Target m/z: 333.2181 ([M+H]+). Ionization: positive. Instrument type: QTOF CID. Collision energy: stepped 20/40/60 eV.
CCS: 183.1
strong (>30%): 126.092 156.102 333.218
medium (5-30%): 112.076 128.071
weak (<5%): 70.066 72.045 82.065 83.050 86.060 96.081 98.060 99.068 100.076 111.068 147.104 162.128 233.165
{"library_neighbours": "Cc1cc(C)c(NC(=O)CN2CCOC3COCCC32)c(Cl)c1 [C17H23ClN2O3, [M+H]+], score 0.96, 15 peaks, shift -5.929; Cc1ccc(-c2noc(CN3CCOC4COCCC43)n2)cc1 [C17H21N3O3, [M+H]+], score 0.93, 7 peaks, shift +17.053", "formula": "C19H28N2O3", "name": "rac-2-[(4aR,8aR)-octahydropyrano[3,4-b][1,4]oxazin-1-yl]-N-[2-methyl-6-(propan-2-yl)phenyl]acetamide", "smiles": "Cc1cccc(C(C)C)c1NC(=O)CN1CCOC2COCCC21"}
